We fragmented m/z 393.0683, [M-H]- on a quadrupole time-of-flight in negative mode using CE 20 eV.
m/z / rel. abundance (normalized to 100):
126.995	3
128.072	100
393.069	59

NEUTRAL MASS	394.0754
FORMULA	C18H19ClN2O4S
PRECURSOR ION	C18H18ClN2O4S-
FRAGMENTS	128.072 C6H10NO2-; 126.995 C6H4ClO-
SMILES	O=C(O)C1CCCN(C(=O)Cc2csc(COc3ccc(Cl)cc3)n2)C1
NAME	1-(2-{2-[(4-chlorophenoxy)methyl]-1,3-thiazol-4-yl}acetyl)piperidine-3-carboxylic acid
